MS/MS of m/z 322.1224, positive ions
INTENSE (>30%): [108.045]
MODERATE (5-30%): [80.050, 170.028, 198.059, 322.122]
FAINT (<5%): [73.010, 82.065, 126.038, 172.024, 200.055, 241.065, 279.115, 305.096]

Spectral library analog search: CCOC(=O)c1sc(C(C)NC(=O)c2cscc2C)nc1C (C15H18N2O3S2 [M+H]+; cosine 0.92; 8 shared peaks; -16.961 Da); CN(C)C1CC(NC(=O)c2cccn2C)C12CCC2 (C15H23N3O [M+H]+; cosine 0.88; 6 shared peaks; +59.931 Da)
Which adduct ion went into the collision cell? [M+H]+
MONOISOTOPIC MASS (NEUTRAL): 321.1147
Give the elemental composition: C15H19N3O3S
Groups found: ester, amide, thiazole
Elucidated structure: CCOC(=O)c1sc(C(C)NC(=O)c2cccn2C)nc1C
Instrument: Bruker timsTOF Pro 2
Which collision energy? 20/40/60 eV combined
Collision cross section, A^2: 176.8
